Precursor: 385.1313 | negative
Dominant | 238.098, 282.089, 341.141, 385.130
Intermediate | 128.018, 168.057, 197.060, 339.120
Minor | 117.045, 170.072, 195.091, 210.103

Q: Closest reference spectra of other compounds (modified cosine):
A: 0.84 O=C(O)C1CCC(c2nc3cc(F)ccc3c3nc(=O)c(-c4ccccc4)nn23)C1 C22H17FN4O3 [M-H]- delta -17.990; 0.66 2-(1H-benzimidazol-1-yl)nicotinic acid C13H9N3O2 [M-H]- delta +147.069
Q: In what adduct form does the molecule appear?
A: [M-H]-
Q: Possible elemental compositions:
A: C22H18N4O3 (+1.8 ppm), C18H23FO8 (+2.3 ppm), C20H25F3S2 (+9.3 ppm); 124 CHNOPSFCl formulas within 10 ppm
Q: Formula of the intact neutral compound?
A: C22H18N4O3
Q: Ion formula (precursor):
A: C22H17N4O3-
Q: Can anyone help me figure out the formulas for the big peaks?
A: 341.141 C21H17N4O-
Q: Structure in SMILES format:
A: O=C(O)C1CCC(c2nc3ccccc3c3nc(=O)c(-c4ccccc4)nn23)C1
Q: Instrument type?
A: Bruker timsTOF Pro 2
Q: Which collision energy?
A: stepped 20/40/60 eV
Q: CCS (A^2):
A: 196.0
